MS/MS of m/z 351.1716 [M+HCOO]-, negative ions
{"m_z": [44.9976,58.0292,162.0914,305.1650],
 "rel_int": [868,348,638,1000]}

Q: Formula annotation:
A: C20H22N2O
Q: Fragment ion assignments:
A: 305.1650 C20H21N2O-, 58.0292 C2H4NO-
Q: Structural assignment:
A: Cc1cc2cc(CNC(=O)CCCc3ccccc3)ccc2[nH]1
Q: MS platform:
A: Orbitrap ID-X
Q: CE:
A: merged NCE 20/30/60
